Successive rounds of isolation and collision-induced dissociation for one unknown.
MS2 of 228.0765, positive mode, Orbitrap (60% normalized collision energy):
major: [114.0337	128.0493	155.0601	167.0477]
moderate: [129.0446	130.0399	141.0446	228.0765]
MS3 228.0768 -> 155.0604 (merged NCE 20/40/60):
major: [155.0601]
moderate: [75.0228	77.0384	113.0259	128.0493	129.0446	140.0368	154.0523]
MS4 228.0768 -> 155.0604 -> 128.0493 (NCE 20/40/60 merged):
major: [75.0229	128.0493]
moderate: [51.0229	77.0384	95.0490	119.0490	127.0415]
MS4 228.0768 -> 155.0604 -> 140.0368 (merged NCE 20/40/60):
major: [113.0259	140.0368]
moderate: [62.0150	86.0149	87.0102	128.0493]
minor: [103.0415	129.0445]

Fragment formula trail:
C12H10N3O2+ -(C2H3NO2)-> C10H7N2+ -(CHN)-> C9H6N+
C12H10N3O2+ -(C2H3NO2)-> C10H7N2+ -(CH3)-> C9H4N2+
Adduct	[M+H]+
Formula	C12H9N3O2
Smiles	Cc1cc(C(=O)O)nn1-c1cccc(C#N)c1
